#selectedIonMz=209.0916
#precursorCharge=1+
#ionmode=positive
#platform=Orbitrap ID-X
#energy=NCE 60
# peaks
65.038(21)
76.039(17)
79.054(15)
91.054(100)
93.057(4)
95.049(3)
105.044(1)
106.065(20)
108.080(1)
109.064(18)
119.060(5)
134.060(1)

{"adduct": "[M+H]+", "precursor_ion": "C10H13N2O3+", "formula": "C10H12N2O3", "smiles": "Cc1cccc(NC(=O)NCC(=O)O)c1"}
